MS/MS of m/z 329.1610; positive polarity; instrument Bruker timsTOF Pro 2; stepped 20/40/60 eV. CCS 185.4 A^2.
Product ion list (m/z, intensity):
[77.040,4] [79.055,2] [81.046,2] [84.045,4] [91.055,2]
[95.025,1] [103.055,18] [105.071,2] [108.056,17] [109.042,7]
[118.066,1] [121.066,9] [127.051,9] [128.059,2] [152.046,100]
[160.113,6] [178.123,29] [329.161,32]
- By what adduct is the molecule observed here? [M+H]+
- Formula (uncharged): C17H20N4O3
- What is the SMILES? COc1nccc(NC(=O)N2CC(C)OC(c3ccccc3)C2)n1
- Molecule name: N-(2-methoxypyrimidin-4-yl)-2-methyl-6-phenylmorpholine-4-carboxamide
